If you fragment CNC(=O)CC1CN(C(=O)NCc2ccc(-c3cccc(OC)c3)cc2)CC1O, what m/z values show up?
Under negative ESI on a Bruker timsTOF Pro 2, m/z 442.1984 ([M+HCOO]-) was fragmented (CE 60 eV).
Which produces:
(139.0875; 100), (155.0818; 40), (157.0979; 31), (80.0491; 16), (137.0732; 16), (82.0663; 14), (153.0683; 10), (94.0305; 9)
CCS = 224.2
